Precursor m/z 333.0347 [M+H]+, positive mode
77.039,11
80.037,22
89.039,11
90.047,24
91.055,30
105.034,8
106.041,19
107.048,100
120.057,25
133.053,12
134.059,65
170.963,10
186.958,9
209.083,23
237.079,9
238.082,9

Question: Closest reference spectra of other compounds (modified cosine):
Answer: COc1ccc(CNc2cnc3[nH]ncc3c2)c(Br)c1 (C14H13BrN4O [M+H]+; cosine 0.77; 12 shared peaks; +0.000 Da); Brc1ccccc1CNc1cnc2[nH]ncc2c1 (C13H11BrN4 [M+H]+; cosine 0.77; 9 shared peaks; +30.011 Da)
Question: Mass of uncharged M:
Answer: 332.0273
Question: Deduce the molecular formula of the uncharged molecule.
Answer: C14H13BrN4O
Question: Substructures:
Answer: methoxy, benzene ring, pyridine, pyrazole, aryl bromide
Question: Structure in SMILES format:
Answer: COc1ccc(Br)c(CNc2cnc3[nH]ncc3c2)c1
Question: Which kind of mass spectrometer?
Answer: Bruker timsTOF Pro 2
Question: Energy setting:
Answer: 60 eV
Question: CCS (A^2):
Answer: 169.3
